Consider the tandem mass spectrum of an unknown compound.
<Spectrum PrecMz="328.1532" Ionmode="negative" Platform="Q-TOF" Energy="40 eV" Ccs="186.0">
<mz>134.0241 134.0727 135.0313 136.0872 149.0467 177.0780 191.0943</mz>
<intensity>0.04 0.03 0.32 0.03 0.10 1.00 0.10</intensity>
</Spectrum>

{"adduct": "[M-H]-", "neutral_mass": "329.1600", "formula": "C15H19N7O2", "rdbe": "10", "groups": "amide; pyrazole; pyrimidine", "smiles": "Cc1cc(NC(=O)Cn2cnc3c(cnn3C(C)C)c2=O)n(C)n1"}
